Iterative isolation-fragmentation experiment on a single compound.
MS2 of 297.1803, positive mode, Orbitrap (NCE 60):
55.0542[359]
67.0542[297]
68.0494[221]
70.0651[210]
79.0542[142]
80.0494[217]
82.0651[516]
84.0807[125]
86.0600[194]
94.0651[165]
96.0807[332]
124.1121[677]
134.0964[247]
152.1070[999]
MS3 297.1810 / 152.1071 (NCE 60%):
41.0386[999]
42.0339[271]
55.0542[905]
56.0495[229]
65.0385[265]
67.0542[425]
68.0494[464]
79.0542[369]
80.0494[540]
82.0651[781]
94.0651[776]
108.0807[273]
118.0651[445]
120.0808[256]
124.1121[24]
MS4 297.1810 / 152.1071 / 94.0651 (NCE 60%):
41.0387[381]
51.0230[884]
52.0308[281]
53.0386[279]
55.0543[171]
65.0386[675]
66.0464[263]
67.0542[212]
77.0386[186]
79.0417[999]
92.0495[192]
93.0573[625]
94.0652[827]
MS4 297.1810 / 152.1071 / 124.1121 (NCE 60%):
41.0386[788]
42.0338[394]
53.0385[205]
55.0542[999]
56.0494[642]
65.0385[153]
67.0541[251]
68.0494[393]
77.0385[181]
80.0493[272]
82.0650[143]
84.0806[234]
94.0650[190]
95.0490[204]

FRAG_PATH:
C15H25N2O4+, minus C6H11NO3 gives C9H14NO+, minus C3H6O gives C6H8N+
C15H25N2O4+, minus C6H11NO3 gives C9H14NO+, minus CO gives C8H14N+
Adduct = [M+H]+
Formula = C15H24N2O4
Smiles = COC(=O)C1CC(O)CN1C(=O)C1CCN(C2CC2)CC1
